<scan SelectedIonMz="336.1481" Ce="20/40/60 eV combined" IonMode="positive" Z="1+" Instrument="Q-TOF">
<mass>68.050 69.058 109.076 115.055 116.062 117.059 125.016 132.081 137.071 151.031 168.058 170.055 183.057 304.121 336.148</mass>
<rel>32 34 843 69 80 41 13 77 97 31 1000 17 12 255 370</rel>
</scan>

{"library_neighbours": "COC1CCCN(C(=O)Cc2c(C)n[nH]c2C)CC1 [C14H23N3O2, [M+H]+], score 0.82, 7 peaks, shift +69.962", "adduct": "[M+H]+", "formula": "C17H22ClN3O2", "fragments": "304.121 C16H19ClN3O+, 168.058 C9H11ClN+, 137.071 C7H9N2O+, 116.062 C9H8+, 109.076 C6H9N2+", "neutral_losses": "CH4O (methanol) to 304.121", "smiles": "C(C)(NC(=O)Cc1c(C)n[nH]c1C)C(OC)c1ccccc1Cl", "name": "N-[1-(2-chlorophenyl)-1-methoxypropan-2-yl]-2-(3,5-dimethyl-1H-pyrazol-4-yl)acetamide"}
